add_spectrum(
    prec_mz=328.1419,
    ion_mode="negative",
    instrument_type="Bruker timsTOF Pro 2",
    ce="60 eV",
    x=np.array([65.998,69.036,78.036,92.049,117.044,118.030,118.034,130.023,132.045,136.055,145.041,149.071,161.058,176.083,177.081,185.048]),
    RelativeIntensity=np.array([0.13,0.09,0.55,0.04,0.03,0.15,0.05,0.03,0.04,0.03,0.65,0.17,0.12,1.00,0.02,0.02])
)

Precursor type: [M-H]-. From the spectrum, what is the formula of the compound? C16H19N5O3. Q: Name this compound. 3-(5-cyano-3,4-diethyl-6-oxo-1,6-dihydropyridazin-1-yl)-N-(5-methyl-1,2-oxazol-3-yl)propanamide. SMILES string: CCc1nn(CCC(=O)Nc2cc(C)on2)c(=O)c(C#N)c1CC.
